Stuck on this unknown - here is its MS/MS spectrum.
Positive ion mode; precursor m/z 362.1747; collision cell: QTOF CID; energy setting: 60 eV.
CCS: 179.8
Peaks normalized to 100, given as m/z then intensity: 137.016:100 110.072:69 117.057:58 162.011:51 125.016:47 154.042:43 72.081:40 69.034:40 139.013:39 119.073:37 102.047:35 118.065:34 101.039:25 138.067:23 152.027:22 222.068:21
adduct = [M+H]+
neutral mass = 361.1669
fragments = 162.011 C9H5ClN+; 154.042 C8H9ClN+; 137.016 C8H6Cl+; 125.016 C7H6Cl+; 117.057 C8H7N+; 110.072 C5H8N3+; 72.081 C4H10N+; 69.034 C4H5O+
formula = C18H24ClN5O
groups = amide; tertiary amine; benzene ring; pyrrolidine; aryl chloride
smiles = O=C(CCCn1cncn1)NCC(c1ccccc1Cl)N1CCCC1
